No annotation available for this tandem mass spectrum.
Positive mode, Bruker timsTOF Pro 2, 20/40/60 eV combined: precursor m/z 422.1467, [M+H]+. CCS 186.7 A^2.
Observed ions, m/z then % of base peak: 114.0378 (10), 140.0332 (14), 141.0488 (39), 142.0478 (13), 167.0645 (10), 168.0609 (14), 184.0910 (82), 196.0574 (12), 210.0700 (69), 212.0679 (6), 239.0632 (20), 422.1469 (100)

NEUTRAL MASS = 421.1384
FRAGMENTS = 239.0632 C11H9F2N2O2+, 210.0700 C9H12N3OS+, 196.0574 C10H8F2NO+, 142.0478 C7H6F2N+
FORMULA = C19H21F2N5O2S
RDBE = 11
SMILES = Cc1csc(N2CCN(C(=O)NC3CCN(c4c(F)cccc4F)C3=O)CC2)n1
